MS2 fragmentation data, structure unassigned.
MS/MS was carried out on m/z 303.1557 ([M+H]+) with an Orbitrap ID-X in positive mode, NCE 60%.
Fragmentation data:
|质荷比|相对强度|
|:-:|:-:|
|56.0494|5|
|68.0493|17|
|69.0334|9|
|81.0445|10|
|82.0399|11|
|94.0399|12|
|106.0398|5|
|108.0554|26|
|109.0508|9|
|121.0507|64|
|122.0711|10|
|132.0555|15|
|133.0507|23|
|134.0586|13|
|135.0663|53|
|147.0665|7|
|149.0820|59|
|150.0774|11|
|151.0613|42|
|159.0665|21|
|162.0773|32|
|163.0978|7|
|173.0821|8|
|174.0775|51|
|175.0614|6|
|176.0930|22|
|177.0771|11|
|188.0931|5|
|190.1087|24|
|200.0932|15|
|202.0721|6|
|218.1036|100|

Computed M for [M+H]+: 303.1557 - 1.0073 = 302.1484
Mass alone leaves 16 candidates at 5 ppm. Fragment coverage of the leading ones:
C9H19ClN10 +0.5 ppm, 67%
C14H26N2OS2 -0.8 ppm, 6%
C9H18F4N6O +2.0 ppm, 21%
C13H22N2O6 +2.1 ppm, 6%
C14H18N6O2 -2.3 ppm, 100%
Annotation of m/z 200.0932 as C10H10N5+ requires C14H18N6O2; C9H19ClN10 cannot supply it.
Since C14H18N6O2 explains more fragment intensity than any rival, it was chosen (-2.3 ppm, RDBE 9).
With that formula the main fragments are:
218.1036 C10H12N5O+, loss of C4H7NO
190.1087 C9H12N5+, loss of C5H7NO2
174.0775 C8H8N5+, loss of C6H11NO2
162.0773 C7H8N5+, loss of C7H11NO2
135.0663 C6H7N4+, loss of C8H12N2O2
133.0507 C6H5N4+, loss of C8H14N2O2
121.0507 C5H5N4+, loss of C9H14N2O2
Substructures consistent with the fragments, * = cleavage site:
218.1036 *C1CN(c2nccn3c(C)nnc23)CCO1
190.1087 *CCN(C*)c1nccn2c(C)nnc12
135.0663 *c1nccn2c(C)nnc12
133.0507 *c1nccn2c(C)nnc12
Answer: N-cyclopropyl-4-{3-methyl-[1,2,4]triazolo[4,3-a]pyrazin-8-yl}morpholine-2-carboxamide; C14H18N6O2; Cc1nnc2c(N3CCOC(C(=O)NC4CC4)C3)nccn12
